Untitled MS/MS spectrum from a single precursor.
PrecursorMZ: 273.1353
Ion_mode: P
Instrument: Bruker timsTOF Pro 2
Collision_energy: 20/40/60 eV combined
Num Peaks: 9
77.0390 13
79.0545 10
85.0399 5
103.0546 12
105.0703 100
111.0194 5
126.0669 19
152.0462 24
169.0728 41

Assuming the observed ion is [M+H]+, M is 273.1353 - 1.0073 = 272.1280 Da.
My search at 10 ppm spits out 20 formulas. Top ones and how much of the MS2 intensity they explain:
C11H17FN4O3 -1.6 ppm, 100%
C14H16N4O2 +2.6 ppm, 100%
C11H20N4O2S -9.8 ppm, 100%
Tie-break: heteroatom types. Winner C14H16N4O2 (+2.6 ppm, RDBE 9); runner-up C11H17FN4O3 needs more element kinds.
Can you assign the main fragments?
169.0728 C6H9N4O2+, loss of C8H8
152.0462 C6H6N3O2+, loss of C8H11N
126.0669 C5H8N3O+, loss of C9H9NO
105.0703 C8H9+, loss of C6H8N4O2
103.0546 C8H7+, loss of C6H10N4O2
79.0545 C6H7+, loss of C8H10N4O2
77.0390 C6H5+, loss of C8H12N4O2; phenyl
Fragment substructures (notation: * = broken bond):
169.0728 *NC(=O)Nc1cc(OC)ncn1
152.0462 *C(=O)Nc1cc(OC)ncn1
126.0669 *Nc1cc(OC)ncn1
105.0703 *C(C)c1ccccc1
Candidate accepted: n1cnc(OC)cc1NC(=O)NC(C)c1ccccc1, C14H16N4O2.
